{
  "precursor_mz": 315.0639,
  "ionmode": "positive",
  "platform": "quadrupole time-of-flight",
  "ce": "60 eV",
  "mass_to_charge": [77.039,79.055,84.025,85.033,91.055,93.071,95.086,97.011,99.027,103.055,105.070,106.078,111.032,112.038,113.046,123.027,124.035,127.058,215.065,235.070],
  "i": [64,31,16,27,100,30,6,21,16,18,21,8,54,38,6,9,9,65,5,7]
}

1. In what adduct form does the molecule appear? [M+H]+
2. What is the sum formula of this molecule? C13H15FN2O2S2
3. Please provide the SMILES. CC(C)(C)c1ccc(S(=O)(=O)Nc2ccncc2F)s1
4. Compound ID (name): 5-tert-butyl-N-(3-fluoropyridin-4-yl)thiophene-2-sulfonamide
